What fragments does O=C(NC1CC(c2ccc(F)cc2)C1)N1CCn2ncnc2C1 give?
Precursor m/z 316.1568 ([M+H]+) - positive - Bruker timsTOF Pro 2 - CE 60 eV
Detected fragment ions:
[(70.0402,3) (83.0295,10) (101.0387,4) (109.0451,100) (121.0454,4) (123.0656,4) (125.0821,3) (127.0547,7) (128.0622,10) (129.0694,7) (133.0450,11) (134.0528,17) (146.0526,4) (147.0605,5) (149.0769,4)]
CCS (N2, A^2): 184.8
